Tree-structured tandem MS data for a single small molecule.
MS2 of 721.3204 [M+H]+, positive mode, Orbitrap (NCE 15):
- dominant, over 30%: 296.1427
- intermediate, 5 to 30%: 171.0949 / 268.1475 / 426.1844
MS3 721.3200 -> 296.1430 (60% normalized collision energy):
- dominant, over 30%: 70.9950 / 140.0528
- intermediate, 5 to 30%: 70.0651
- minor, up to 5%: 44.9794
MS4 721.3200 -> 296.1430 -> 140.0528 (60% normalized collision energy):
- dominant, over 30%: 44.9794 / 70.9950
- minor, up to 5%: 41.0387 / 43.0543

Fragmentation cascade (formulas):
C37H49N6O5S2+ -(C23H27N3O3S)-> C14H22N3O2S+ -(C7H12N2O2)-> C7H10NS+
Which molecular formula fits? C37H48N6O5S2
What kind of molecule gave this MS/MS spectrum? Amino acids, peptides, and analogues
Molecular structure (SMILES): CC(C)c1nc(CN(C)C(=O)NC(C(=O)NC(Cc2ccccc2)CC(O)C(Cc2ccccc2)NC(=O)OCc2cncs2)C(C)C)cs1
What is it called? ritonavir
